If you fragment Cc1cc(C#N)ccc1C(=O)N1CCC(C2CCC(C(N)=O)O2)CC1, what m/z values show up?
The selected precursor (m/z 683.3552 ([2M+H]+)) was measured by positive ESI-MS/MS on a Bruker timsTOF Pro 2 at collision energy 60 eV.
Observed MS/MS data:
low abundance	67.054, 147.115, 145.054, 147.077, 119.083
less abundant	342.180, 164.107, 297.148, 152.103, 298.145, 181.133
abundant	144.045
Collision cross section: 254.5
